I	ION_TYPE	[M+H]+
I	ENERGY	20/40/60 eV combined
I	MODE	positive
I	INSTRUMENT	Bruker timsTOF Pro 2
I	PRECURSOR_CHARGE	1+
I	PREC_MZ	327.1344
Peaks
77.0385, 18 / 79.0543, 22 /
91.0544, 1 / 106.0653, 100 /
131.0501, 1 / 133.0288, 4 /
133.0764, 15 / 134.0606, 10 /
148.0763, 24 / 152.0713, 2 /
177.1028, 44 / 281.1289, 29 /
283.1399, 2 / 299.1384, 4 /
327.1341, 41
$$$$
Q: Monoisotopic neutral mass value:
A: 326.1267
Q: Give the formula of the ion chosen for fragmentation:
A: C18H19N2O4+
Q: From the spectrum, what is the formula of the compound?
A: C18H18N2O4
Q: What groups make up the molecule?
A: carboxylic acid; amide; benzene ring; pyridine
Q: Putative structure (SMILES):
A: Cc1cc(C)nc(C(=O)N2CCOc3ccccc3C2C(=O)O)c1
Q: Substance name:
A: 4-(4,6-dimethylpyridine-2-carbonyl)-2,3,4,5-tetrahydro-1,4-benzoxazepine-5-carboxylic acid
